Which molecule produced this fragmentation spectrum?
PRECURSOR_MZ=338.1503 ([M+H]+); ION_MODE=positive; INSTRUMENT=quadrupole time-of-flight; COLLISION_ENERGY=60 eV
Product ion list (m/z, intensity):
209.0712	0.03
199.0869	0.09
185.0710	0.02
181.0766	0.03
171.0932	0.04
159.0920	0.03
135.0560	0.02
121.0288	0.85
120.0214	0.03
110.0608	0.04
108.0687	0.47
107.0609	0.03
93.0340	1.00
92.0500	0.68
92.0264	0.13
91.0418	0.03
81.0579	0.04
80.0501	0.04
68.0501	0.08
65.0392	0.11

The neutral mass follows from [M+H]+ as 338.1503 - 1.0073 = 337.1430 Da.
A 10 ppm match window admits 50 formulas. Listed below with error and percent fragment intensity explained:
C12H19N9OS -0.9 ppm, 99%
C19H19N3O3 +1.1 ppm, 100%
C9H17F2N9O3 +2.3 ppm, 100%
C13H20N7O2P +4.2 ppm, 100%
C12H16FN9O2 +5.7 ppm, 100%
Rather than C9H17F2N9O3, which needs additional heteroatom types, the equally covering C19H19N3O3 is selected (+1.1 ppm, RDBE 12).
The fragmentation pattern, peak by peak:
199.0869 C12H11N2O+, loss of C7H9NO2
121.0288 C7H5O2+, loss of C12H15N3O
108.0687 C6H8N2+, loss of C13H12NO3
93.0340 C6H5O+, loss of C13H15N3O2
92.0500 C6H6N+, loss of C13H14N2O3
68.0501 C4H6N+, loss of C15H14N2O3
65.0392 C5H5+, loss of C14H15N3O3
Substructures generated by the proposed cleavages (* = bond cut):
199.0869 *c1cccc(C(=O)Nc2ncccc2*)c1
121.0288 *Oc1cccc(C(*)=O)c1
108.0687 *Nc1ncccc1C
93.0340 *Oc1cccc(*)c1
We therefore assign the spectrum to c1(NC(=O)c2cccc(OCc3c(C)noc3C)c2)ncccc1C, a compound of formula C19H19N3O3.
Isomeric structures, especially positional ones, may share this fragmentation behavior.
